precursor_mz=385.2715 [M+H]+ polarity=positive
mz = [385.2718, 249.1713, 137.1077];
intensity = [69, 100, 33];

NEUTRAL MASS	384.2638
CANDIDATE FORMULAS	C21H32N6O (+1.2 ppm), C26H34F2 (+3.6 ppm), C15H34F2N6O3 (-4.7 ppm); 29 CHNOPSFCl formulas within 10 ppm
FORMULA	C21H32N6O
GROUPS	amide, tertiary amine, pyrazole, pyrimidine
SMILES	CC(=O)N(Cc1cncnc1)C1CCCN(Cc2c[nH]nc2C(C)(C)C)CC1
NAME	N-{1-[(3-tert-butyl-1H-pyrazol-4-yl)methyl]azepan-4-yl}-N-[(pyrimidin-5-yl)methyl]acetamide
INSTRUMENT	Bruker timsTOF Pro 2
COLLISION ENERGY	20 eV
CCS	199.3
